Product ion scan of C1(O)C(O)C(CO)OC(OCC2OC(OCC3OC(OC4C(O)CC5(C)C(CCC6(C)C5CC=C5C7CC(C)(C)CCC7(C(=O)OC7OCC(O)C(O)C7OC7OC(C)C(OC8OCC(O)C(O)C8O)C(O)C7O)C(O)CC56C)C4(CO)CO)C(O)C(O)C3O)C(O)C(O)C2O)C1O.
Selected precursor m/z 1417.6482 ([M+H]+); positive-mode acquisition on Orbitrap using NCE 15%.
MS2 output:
279.108 26 C11H19O8+
295.103 34 C11H19O9+
309.120 35 C12H21O9+
485.327 32
503.337 48
521.348 100
667.404 29
683.399 29
